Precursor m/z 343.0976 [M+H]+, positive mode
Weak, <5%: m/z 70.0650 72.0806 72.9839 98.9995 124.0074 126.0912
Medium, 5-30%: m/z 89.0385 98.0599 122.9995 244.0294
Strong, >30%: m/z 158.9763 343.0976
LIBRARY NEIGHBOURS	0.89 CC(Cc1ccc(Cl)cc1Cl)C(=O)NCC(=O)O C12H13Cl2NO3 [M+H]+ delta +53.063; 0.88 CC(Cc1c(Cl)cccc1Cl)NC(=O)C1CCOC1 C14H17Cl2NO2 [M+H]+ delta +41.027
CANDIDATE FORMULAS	C16H20Cl2N2O2 (+0.4 ppm), C17H17F3O2S (+0.5 ppm), C20H19FS2 (-2.6 ppm); 52 CHNOPSFCl formulas within 5 ppm
FORMULA	C16H20Cl2N2O2
FRAGMENTS	158.9763 C7H5Cl2+; 122.9995 C7H4Cl+; 89.0385 C7H5+
SMILES	O=C(C1CN(Cc2ccc(Cl)cc2Cl)CCO1)N1CCCC1
INSTRUMENT	Orbitrap ID-X, MSn scans merged into one pseudo-MS2
COLLISION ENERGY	NCE 20/40/45/60 merged
